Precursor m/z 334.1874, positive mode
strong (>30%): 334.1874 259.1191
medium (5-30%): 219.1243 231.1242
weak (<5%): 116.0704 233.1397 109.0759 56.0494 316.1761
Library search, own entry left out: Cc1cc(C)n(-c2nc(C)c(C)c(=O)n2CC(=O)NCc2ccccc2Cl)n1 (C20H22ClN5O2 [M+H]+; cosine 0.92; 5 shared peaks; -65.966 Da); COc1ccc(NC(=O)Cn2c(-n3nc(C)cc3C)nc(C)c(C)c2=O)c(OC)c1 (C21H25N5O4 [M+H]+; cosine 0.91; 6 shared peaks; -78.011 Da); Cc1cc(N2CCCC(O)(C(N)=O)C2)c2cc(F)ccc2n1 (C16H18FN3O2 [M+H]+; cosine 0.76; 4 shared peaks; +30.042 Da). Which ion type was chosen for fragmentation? [M+H]+. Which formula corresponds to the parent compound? C16H23N5O3. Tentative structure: CCc1cc(=O)n(CC(=O)NCCOC)c(-n2nc(C)cc2C)n1. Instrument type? Orbitrap ID-X. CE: NCE 20.
